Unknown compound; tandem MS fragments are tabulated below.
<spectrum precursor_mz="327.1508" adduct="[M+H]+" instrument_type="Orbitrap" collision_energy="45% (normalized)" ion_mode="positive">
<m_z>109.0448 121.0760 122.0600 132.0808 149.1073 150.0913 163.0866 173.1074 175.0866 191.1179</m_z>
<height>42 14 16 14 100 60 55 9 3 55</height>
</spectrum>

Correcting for [M+H]+, the parent compound comes out at 327.1508 - 1.0073 = 326.1435 Da.
There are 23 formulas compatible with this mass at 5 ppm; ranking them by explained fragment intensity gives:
C19H19FN2O2 +1.4 ppm, 100%
C16H20F2N2O3 -2.1 ppm, 100%
C14H20ClFN6 +4.1 ppm, 100%
C11H18N8O4 -4.8 ppm, 89%
C22H18N2O +4.9 ppm, 89%
Candidates C19H19FN2O2 and C16H20F2N2O3 share identical fragment coverage; final call C19H19FN2O2 (+1.4 ppm, RDBE 11).
MS2 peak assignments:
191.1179 C11H15N2O+, loss of C8H5FO
163.0866 C9H11N2O+, loss of C10H9FO
150.0913 C9H12NO+, loss of C10H8FNO
149.1073 C9H13N2+, loss of C10H7FO2
132.0808 C9H10N+, loss of C10H10FNO2
121.0760 C7H9N2+, loss of C12H11FO2
109.0448 C7H6F+, loss of C12H14N2O2; fluorobenzyl
Answer: C19H19FN2O2, CC(=O)Nc1cccc2c1CCCN2C(=O)Cc1cccc(F)c1
